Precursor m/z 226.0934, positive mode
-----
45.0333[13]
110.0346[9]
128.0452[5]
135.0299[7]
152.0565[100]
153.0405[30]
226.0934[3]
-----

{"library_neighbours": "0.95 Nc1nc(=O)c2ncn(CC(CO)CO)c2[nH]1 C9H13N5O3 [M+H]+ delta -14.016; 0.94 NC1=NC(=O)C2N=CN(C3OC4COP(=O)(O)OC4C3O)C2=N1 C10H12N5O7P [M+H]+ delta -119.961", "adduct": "[M+H]+", "formula": "C8H11N5O3", "precursor_ion": "C8H12N5O3+", "fragments": "152.0565 C5H6N5O+, 135.0299 C5H3N4O+, 45.0333 C2H5O+", "class": "Imidazopyrimidines / Purines and purine derivatives", "np_class": "Alkaloids > Pseudoalkaloids", "name": "acyclovir", "smiles": "Nc1nc(=O)c2ncn(COCCO)c2[nH]1", "reported_from": "Epicoccum nigrum", "instrument": "Orbitrap ID-X", "collision_energy": "NCE 15/20/60 merged"}
